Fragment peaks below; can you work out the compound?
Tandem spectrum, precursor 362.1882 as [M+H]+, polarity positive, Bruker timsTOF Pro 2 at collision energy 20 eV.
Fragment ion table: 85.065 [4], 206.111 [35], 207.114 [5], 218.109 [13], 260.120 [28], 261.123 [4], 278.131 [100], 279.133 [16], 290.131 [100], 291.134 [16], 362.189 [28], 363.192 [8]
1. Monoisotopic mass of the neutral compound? 361.1802
2. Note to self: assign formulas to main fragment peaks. 290.131 C15H17FN3O2+; 278.131 C14H17FN3O2+; 260.120 C14H15FN3O+; 218.109 C12H13FN3+; 206.111 C11H13FN3+; 85.065 C5H9O+
3. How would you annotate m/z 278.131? C14H17FN3O2+
4. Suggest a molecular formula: C19H24FN3O3
5. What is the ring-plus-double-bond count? 9
6. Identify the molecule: 2-fluoro-6-{4-[3-(oxan-4-yloxy)propanoyl]piperazin-1-yl}benzonitrile
7. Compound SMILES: N#Cc1c(F)cccc1N1CCN(C(=O)CCOC2CCOCC2)CC1
